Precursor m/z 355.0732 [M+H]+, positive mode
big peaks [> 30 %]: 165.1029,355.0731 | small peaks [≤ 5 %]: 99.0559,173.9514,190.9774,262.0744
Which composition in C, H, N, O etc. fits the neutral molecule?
C15H16Cl2N4O2
Annotated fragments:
165.1029 C9H13N2O+, 99.0559 C4H7N2O+
What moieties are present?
amide, pyridine, aryl chloride
Structure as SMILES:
Cc1nnc(CC2CCC(NC(=O)c3c(Cl)cncc3Cl)C2)o1
MS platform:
Bruker timsTOF Pro 2
Collision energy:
20 eV
Collision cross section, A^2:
261.4
